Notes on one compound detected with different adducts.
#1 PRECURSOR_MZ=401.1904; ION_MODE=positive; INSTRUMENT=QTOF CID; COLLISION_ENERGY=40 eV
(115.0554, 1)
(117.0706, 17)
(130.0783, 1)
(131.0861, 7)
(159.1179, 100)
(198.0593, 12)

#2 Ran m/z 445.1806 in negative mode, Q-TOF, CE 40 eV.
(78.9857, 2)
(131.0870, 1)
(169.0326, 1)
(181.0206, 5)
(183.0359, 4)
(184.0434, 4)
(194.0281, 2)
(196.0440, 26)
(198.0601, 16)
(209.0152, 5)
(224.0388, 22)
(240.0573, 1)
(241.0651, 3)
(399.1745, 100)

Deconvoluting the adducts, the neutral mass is 400.1831 from 401.1904 as [M+H]+, 400.1824 from 445.1806 as [M+HCOO]-.
Formula	C22H28N2O3S
Fragments	from the [M+H]+ precursor, 198.0593 C9H12NO2S+, 159.1179 C12H15+, 131.0861 C10H11+, 117.0706 C9H9+
Smiles	Cc1ccc(S(C)(=O)=O)cc1NCC(=O)NC(C)c1ccc2c(c1)CCCC2
